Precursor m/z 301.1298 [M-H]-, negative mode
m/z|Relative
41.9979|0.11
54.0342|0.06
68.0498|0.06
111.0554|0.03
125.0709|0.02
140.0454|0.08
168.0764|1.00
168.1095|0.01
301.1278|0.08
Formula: C15H18N4O3
Precursor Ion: C15H17N4O3-
Smiles: CCN(N=Cc1ccc(OC)cc1)c1cc(=O)n(C)c(=O)[nH]1
Instrument: Orbitrap ID-X
Collision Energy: stepped or merged NCE 15/20/60
